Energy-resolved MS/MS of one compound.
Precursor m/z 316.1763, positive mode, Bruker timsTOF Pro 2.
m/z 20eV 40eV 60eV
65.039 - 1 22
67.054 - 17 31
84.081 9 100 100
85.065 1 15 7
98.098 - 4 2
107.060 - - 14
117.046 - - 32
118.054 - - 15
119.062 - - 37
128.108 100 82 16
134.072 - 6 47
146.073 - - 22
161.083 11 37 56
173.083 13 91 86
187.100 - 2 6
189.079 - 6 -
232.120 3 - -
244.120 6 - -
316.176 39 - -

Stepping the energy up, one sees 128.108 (C7H14NO+) lose its lead to 84.081 (C5H10N+).
ADDUCT: [M+H]+
FRAGMENTS: 173.083 C9H9N4+; 161.083 C8H9N4+; 146.073 C8H8N3+; 128.108 C7H14NO+; 119.062 C7H7N2+; 118.054 C7H6N2+; 117.046 C7H5N2+; 107.060 C6H7N2+
FORMULA: C16H21N5O2
SMILES: CC(NC1CCOCC1)C(=O)Nc1ccc(-n2cncn2)cc1
